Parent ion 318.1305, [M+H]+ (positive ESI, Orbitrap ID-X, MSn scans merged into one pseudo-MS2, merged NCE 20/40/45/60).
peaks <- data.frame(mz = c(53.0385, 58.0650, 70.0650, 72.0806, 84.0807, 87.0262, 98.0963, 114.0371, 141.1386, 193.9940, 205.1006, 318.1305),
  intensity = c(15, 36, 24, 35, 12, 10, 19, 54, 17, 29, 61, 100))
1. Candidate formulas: C13H23N3O2S2 (+0.2 ppm), C13H15N7O3 (-1.3 ppm), C10H21F2N3O4S (+3.6 ppm), C13H18ClF2N5 (+4.2 ppm); 24 CHNOPSFCl formulas within 5 ppm
2. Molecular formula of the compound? C13H23N3O2S2
3. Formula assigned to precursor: C13H24N3O2S2+
4. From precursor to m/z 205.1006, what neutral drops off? C5H7NS
5. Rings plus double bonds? 4
6. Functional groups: tertiary amine, sulfonamide, thiazole
7. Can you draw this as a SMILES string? CCC1CN(C)CCCN1S(=O)(=O)c1nc(C)c(C)s1
